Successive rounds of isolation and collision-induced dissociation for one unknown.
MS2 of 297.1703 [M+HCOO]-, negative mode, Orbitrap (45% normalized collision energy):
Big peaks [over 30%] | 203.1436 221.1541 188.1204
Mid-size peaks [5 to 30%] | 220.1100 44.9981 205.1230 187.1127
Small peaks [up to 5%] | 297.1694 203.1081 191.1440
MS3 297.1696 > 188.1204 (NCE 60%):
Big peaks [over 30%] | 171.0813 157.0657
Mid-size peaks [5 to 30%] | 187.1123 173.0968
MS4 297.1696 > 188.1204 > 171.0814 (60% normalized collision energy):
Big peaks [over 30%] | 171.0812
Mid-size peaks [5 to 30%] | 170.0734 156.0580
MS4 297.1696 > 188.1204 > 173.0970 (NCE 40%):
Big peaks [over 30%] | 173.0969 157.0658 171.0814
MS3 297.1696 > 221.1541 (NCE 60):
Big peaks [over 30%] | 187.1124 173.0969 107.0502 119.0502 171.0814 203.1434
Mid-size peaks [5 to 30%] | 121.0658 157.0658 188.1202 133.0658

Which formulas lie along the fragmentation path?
C16H25O5- -(C3H9O4)-> C13H16O- -(CH5)-> C12H11O-
C16H25O5- -(C3H9O4)-> C13H16O- -(CH3)-> C12H13O-
C16H25O5- -(C2H4O3)-> C14H21O2-
- Which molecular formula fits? C15H24O3
- What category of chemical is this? Carbonyl compounds
- NPClassifier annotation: Terpenoids; Sesquiterpenoids; Drimane sesquiterpenoids
- Report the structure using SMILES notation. OC1CC(C)(C)C2C(=O)C=C(C)C(CO)C2(C)C1
- Library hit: 2alpha,11-dihydroxy-6-oxodrim-7-ene
- Natural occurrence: Aspergillus ustus
